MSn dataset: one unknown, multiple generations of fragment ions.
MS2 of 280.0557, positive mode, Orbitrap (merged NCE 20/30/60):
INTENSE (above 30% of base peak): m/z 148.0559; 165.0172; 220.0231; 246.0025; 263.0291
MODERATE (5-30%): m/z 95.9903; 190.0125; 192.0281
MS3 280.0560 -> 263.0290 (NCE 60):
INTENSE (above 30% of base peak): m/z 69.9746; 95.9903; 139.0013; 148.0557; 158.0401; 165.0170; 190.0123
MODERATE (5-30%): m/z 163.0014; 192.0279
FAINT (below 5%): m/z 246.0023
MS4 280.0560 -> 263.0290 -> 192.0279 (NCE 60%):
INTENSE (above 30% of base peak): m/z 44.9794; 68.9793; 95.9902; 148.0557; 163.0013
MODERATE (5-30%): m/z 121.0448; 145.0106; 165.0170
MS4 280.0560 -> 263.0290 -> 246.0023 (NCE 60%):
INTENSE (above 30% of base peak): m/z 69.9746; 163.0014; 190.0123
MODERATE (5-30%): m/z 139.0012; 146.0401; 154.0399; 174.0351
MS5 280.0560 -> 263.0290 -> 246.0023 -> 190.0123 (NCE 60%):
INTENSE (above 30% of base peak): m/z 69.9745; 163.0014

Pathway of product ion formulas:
C12H11FN3O2S+ -(H3N)-> C12H8FN2O2S+ -(C2HNO2)-> C10H7FNS+
C12H11FN3O2S+ -(H3N)-> C12H8FN2O2S+ -(H3N)-> C12H5FNO2S+ -(C2O2)-> C10H5FNS+
Question: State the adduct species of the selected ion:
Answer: [M+H]+
Question: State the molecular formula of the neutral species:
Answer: C12H10FN3O2S
Question: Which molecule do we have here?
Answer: TPCA-1
Question: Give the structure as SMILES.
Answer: NC(=O)Nc1sc(-c2ccc(F)cc2)cc1C(N)=O
